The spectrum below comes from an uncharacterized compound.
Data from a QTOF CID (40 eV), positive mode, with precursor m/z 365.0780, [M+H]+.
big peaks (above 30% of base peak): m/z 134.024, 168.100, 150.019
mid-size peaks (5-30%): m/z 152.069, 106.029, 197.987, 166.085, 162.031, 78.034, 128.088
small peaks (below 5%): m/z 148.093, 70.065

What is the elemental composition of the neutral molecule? C14H15F3N2O4S
Report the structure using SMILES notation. CC1C(C(F)(F)F)CCCN1S(=O)(=O)c1ccc2[nH]c(=O)oc2c1
